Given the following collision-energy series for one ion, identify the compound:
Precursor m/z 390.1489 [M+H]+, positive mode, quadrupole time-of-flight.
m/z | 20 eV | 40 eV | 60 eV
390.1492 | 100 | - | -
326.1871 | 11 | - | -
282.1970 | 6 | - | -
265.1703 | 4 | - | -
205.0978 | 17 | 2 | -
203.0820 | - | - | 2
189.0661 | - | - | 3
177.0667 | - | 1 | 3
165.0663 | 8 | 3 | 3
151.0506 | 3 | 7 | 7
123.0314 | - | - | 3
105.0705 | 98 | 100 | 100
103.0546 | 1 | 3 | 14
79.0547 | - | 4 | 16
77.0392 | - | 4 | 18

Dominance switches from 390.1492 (C19H24N3O4S+) to 105.0705 (C8H9+) across the collision energy range.
Fragments	205.0978 C11H13N2O2+; 105.0705 C8H9+; 103.0546 C8H7+; 79.0547 C6H7+; 77.0392 C6H5+
Formula	C19H23N3O4S
Smiles	C(c1ccccc1C)S(=O)(=O)NC1CCN(c2ccc(C(=O)O)cn2)CC1
